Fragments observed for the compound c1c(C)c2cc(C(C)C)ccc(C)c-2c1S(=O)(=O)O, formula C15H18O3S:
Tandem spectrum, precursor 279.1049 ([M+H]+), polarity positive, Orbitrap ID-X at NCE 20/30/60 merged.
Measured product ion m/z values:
DOMINANT: m/z 183.1165 [C14H15+]	198.1402 [C15H18+]
INTERMEDIATE: m/z 153.0695 [C12H9+]	155.0852 [C12H11+]	168.0930
MINOR: m/z 142.0773	167.0851	279.1043 [C15H19O3S+]
